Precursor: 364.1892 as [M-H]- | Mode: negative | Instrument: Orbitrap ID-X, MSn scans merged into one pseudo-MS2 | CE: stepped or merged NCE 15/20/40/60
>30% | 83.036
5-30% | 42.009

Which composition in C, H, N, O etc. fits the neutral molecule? C19H23N7O
Candidate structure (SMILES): Cc1nnnn1C(Cc1ccccc1)C(=O)NCc1cccc(N(C)C)n1
